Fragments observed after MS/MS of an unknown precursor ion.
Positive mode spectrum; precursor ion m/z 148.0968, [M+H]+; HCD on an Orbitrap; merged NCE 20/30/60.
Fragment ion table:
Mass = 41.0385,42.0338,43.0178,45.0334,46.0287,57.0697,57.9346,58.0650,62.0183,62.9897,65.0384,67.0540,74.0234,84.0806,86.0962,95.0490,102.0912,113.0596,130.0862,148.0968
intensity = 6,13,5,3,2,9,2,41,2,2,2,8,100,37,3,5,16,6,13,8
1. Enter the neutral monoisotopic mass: 147.0895
2. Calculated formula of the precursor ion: C6H14NO3+
3. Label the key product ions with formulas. 130.0862 C6H12NO2+, 102.0912 C5H12NO+, 84.0806 C5H10N+, 74.0234 C2H4NO2+, 67.0540 C5H7+, 58.0650 C3H8N+, 57.0697 C4H9+, 42.0338 C2H4N+
4. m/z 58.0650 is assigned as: C3H8N+
5. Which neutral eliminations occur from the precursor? H2O (water) to 130.0862, CH2O2 (formic acid (or H2O + CO)) to 102.0912
6. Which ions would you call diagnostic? 57.0697 = butyl cation
7. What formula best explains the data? C6H13NO3
8. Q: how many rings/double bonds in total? 1
9. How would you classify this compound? Carboxylic acids and derivatives / Amino acids, peptides, and analogues
10. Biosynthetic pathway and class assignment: Amino acids and Peptides / Small peptides
11. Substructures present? carboxylic acid, alcohol, primary amine
12. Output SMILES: OC(C)C(C)C(N)C(=O)O
13. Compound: Hydroxyisoleucine
